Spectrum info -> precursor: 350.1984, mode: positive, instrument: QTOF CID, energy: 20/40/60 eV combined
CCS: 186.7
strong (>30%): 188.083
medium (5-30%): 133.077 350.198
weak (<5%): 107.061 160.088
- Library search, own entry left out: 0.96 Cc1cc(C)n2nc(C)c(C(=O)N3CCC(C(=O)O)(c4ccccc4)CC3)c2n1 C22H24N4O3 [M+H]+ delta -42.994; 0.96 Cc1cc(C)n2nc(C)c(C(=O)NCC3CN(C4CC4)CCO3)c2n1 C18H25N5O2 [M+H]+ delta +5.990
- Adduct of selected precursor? [M+H]+
- Possible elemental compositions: C20H23N5O (+2.5 ppm), C16H31NO5S (-3.4 ppm), C20H31NS2 (+3.8 ppm), C17H29F2NO2S (+6.9 ppm), C9H25F2N7O5 (+7.4 ppm); 27 CHNOPSFCl formulas within 10 ppm
- Neutral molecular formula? C20H23N5O
- Compute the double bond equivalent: 12
- Molecular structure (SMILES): Cc1cc(C)n2nc(C)c(C(=O)N3CC(N)C(c4ccccc4)C3)c2n1
